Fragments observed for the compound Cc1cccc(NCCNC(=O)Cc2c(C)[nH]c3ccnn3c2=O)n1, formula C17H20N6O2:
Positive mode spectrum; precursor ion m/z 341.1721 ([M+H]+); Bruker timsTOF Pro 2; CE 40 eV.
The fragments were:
strong (>30%): 135.0926 162.0669
medium (5-30%): 108.0566 233.1038
weak (<5%): 92.0505 109.0772 134.0625 152.1186 178.0977 205.1087
Ion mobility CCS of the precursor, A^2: 174.7
